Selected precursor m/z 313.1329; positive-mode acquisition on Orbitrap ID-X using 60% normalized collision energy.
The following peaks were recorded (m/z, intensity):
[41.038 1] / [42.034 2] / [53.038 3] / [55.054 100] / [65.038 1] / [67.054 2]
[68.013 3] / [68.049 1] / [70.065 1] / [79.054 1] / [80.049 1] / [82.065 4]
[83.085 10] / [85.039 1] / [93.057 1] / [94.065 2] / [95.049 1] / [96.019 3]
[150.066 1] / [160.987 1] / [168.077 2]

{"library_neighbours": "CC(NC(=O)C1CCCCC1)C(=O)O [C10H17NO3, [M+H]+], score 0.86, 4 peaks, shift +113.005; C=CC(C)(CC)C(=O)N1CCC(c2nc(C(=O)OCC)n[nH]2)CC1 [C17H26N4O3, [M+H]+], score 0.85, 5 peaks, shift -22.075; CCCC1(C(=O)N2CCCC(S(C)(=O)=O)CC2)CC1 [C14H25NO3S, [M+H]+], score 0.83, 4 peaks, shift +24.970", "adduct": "[M+H]+", "formula": "C13H20N4O3S", "fragments": "83.085 C6H11+; 55.054 C4H7+", "smiles": "O=C(NS(=O)(=O)C1CCCCC1)c1cn(CC2CC2)nn1"}
